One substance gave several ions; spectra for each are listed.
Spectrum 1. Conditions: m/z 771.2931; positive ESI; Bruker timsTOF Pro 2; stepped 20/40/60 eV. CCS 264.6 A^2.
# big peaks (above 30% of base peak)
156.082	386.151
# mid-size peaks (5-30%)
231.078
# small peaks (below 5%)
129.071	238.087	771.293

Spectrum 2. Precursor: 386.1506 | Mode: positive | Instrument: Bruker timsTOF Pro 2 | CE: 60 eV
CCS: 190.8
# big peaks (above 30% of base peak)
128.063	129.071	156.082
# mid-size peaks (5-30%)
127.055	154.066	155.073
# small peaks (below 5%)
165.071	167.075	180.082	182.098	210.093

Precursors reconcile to 385.1429 from 771.2931 as [2M+H]+, 385.1433 from 386.1506 as [M+H]+.
Formula	C23H19N3O3
Fragments	from the [2M+H]+ precursor, 386.151 C23H20N3O3+; 238.087 C15H12NO2+; 231.078 C12H11N2O3+; 156.082 C11H10N+
Smiles	O=C1CN(C(=O)C2CC(=O)N(c3cccc4ccccc34)C2)c2ccccc2N1
Name	4-[1-(naphthalen-1-yl)-5-oxopyrrolidine-3-carbonyl]-1,2,3,4-tetrahydroquinoxalin-2-one
